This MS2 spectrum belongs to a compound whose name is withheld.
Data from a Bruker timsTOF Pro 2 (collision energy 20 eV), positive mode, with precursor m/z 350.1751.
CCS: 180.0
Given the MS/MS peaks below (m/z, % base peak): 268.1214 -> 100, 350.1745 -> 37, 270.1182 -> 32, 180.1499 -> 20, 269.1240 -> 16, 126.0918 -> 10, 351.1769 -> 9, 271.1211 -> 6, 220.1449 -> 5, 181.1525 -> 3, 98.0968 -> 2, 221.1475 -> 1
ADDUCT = [M+H]+
FORMULA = C17H24ClN5O
SMILES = Cc1cnn(CC2CCCCN2C(=O)Cn2nc(C)c(Cl)c2C)c1
